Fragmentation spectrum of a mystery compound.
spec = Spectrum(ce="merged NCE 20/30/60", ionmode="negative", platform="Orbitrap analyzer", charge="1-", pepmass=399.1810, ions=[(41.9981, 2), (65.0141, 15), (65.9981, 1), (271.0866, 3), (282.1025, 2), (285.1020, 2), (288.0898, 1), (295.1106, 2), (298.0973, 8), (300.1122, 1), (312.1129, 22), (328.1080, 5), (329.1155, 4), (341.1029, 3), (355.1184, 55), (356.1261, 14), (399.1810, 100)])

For [M-H]- the neutral molecule weighs 399.1810 + 1.0073 = 400.1883.
Accurate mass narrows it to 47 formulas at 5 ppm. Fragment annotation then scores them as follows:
C16H28N6O4S -2.5 ppm, 96%
C14H22F2N10O2 -3.1 ppm, 99%
C16H25F5N4O2 -3.7 ppm, 99%
C24H24N4O2 -4.1 ppm, 100%
On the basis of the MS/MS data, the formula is C24H24N4O2 (-4.1 ppm; 15 rings and double bonds).
Peak-by-peak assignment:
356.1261 C21H16N4O2-, loss of C3H7
355.1184 C21H15N4O2-, loss of C3H8
328.1080 C20H14N3O2-, loss of C4H9N
312.1129 C20H14N3O-, loss of C4H9NO
65.0141 C3HN2-, loss of C21H22N2O2
Matched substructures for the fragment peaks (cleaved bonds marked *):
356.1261 *C1(c2cc(CO)cc(-c3ccccc3)c2)C(C#N)=C(N)Oc2n[nH]c(C)c21
355.1184 *C1(c2cc(CO)cc(-c3ccccc3)c2)C(C#N)=C(N)Oc2n[nH]c(C)c21
328.1080 *C1=C(N)Oc2n[nH]c(C)c2C1(*)c1cc(CO)cc(-c2ccccc2)c1
65.0141 *C(N)=C(*)C#N
So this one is SHIN1, C24H24N4O2, with SMILES Cc1[nH]nc2c1C(c1cc(CO)cc(-c3ccccc3)c1)(C(C)C)C(C#N)=C(N)O2.
